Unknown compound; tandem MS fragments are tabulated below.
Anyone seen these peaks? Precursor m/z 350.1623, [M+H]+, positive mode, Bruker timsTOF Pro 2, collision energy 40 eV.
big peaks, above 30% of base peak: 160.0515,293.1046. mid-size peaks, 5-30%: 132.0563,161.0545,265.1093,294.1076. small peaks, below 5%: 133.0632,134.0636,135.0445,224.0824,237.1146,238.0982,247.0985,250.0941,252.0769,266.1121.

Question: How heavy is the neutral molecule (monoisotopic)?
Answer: 349.1539
Question: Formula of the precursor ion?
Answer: C19H20N5O2+
Question: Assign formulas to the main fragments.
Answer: 293.1046 C16H13N4O2+; 265.1093 C15H13N4O+; 160.0515 C8H6N3O+
Question: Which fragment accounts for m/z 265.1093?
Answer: C15H13N4O+
Question: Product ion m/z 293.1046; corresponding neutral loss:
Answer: C3H7N
Question: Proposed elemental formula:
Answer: C19H19N5O2
Question: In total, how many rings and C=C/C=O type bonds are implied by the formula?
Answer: 13
Question: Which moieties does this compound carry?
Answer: amide; benzene ring; pyridine; imidazole
Question: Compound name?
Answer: N-[5-(cyclopropylcarbamoyl)-2-methylphenyl]-2-methyl-3H-imidazo[4,5-b]pyridine-6-carboxamide
Question: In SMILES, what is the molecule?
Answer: Cc1nc2cc(C(=O)Nc3cc(C(=O)NC4CC4)ccc3C)cnc2[nH]1
